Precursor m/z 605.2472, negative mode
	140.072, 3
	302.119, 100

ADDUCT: [2M-H]-
FORMULA: C17H18FNO3
FRAGMENTS: 302.119 C17H17FNO3-
NAME: 7-(5-fluoro-2,3-dihydro-1H-indene-1-carbonyl)-7-azabicyclo[2.2.1]heptane-2-carboxylic acid
SMILES: O=C(O)C1CC2CCC1N2C(=O)C1CCc2cc(F)ccc21
INSTRUMENT: Bruker timsTOF Pro 2
COLLISION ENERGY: 20 eV
CCS: 237.6
